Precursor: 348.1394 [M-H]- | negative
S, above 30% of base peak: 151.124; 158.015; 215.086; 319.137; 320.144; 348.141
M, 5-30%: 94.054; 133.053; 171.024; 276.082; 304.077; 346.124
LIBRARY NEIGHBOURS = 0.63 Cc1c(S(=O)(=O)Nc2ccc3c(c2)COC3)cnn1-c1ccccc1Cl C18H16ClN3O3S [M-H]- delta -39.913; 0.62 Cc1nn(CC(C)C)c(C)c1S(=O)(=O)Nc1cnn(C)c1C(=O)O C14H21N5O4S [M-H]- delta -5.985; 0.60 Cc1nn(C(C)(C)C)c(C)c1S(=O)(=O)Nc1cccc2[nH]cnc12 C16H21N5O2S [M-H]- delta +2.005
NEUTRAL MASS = 349.1460
FORMULA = C17H23N3O3S
FRAGMENTS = 320.144 C16H22N3O2S-; 319.137 C16H21N3O2S-; 215.086 C9H15N2O2S-; 158.015 C5H6N2O2S-; 151.124 C9H15N2-
GROUPS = aniline nitrogen, sulfonamide, benzene ring, pyrazole
SMILES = c1(S(=O)(=O)Nc2ccc3c(c2)COC3)c(C)nn(CC(C)C)c1C
INSTRUMENT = Bruker timsTOF Pro 2
COLLISION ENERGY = 40 eV
CCS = 183.8
